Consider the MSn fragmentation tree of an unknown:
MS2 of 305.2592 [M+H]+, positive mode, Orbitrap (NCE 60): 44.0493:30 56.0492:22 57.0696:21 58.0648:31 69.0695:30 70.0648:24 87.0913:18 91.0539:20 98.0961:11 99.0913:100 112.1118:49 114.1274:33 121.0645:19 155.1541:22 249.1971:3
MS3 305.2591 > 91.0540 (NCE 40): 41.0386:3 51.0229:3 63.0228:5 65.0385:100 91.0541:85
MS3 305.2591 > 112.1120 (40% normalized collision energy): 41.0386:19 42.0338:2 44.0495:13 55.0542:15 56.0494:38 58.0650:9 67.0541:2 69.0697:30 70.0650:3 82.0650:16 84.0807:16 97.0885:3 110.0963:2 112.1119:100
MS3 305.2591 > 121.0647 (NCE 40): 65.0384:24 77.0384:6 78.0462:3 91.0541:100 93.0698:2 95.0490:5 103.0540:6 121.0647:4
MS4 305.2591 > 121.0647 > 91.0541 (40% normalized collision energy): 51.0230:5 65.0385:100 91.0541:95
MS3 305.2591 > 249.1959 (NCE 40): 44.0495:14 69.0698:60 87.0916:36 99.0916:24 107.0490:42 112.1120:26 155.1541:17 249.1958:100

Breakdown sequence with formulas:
C19H33N2O+ -(C12H26N2O)-> C7H7+
C19H33N2O+ -(C12H19NO)-> C7H14N+
C19H33N2O+ -(C11H24N2)-> C8H9O+ -(CH2O)-> C7H7+
C19H33N2O+ -(C4H8)-> C15H25N2O+
Formula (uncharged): C19H32N2O. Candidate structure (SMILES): CC(C)(C)c1ccccc1OCCCCCN1CCNCC1. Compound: 2-tert-butylphenyl 5-(1-piperazinyl)pentyl ether.
